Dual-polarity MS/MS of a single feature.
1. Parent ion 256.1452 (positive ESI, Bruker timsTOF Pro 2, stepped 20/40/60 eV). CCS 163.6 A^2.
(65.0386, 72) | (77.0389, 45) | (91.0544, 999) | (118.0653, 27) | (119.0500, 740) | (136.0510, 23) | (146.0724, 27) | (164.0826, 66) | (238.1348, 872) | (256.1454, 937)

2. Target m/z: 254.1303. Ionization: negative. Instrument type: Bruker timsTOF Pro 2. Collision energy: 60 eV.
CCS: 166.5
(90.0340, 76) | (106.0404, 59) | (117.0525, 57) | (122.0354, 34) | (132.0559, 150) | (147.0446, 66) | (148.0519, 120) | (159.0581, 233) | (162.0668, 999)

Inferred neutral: 255.1379 from 256.1452 as [M+H]+; 255.1376 from 254.1303 as [M-H]-
Question: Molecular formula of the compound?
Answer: C15H17N3O
Question: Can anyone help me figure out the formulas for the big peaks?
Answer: from the [M-H]- precursor, 162.0668 C8H8N3O-; 148.0519 C7H6N3O-; 147.0446 C7H5N3O-; 132.0559 C7H6N3-; 90.0340 C6H4N-
Question: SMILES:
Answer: Cc1ccc(C(=O)Nc2[nH]nc(C3CC3)c2C)cc1
